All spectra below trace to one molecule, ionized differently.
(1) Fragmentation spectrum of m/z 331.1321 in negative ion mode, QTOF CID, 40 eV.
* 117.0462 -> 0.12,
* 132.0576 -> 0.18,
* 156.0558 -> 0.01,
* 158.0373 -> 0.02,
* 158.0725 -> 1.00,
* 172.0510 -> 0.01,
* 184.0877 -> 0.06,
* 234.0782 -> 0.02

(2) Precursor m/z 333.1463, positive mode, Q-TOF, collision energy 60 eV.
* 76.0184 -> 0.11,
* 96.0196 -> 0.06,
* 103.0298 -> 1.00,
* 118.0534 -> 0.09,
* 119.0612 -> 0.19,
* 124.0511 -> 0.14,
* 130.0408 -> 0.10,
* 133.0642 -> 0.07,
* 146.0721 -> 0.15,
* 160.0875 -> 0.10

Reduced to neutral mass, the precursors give 332.1394 from 331.1321 as [M-H]-; 332.1390 from 333.1463 as [M+H]+.
Q: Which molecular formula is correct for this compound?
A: C18H16N6O
Q: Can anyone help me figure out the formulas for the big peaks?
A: from the [M+H]+ precursor, 146.0721 C8H8N3+; 130.0408 C7H4N3+; 119.0612 C7H7N2+; 103.0298 C6H3N2+; 76.0184 C5H2N+
Q: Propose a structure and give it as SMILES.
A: O=C(c1ccc(C#N)cn1)N1CCN(c2nc3ccccc3[nH]2)CC1
Q: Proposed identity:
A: 6-[4-(1H-1,3-benzodiazol-2-yl)piperazine-1-carbonyl]pyridine-3-carbonitrile
